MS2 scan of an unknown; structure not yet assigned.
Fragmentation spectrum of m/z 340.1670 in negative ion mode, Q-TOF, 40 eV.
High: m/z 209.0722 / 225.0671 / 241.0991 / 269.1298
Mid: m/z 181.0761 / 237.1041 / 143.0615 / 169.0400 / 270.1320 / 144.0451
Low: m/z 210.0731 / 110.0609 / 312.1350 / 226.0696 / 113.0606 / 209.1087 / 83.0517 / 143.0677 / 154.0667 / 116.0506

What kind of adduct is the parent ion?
[M-H]-
Elemental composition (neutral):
C19H23N3O3
Suggested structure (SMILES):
CCNC(=O)c1cc(NC(=O)C2(COC)CCC2)nc2ccccc12
Known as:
N-ethyl-2-[1-(methoxymethyl)cyclobutaneamido]quinoline-4-carboxamide
